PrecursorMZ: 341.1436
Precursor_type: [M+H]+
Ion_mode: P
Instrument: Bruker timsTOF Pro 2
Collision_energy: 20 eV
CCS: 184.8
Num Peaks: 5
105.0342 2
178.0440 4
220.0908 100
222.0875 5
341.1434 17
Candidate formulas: C18H26ClO2P (+1.3 ppm), C18H20N4OS (+1.6 ppm), C13H15F3N8 (-2.5 ppm), C16H27Cl2FO2 (-2.6 ppm), C7H20ClF3N8O2 (+3.9 ppm); 60 CHNOPSFCl formulas within 10 ppm
Which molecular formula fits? C18H20N4OS
Annotate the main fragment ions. 220.0908 C11H14N3S+; 178.0440 C8H8N3S+
Equivalents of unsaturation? 11
Inferred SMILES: CCCC(NC(=O)c1ccccc1)c1nc(-c2cnn(C)c2)cs1
Name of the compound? N-{1-[4-(1-methyl-1H-pyrazol-4-yl)-1,3-thiazol-2-yl]butyl}benzamide
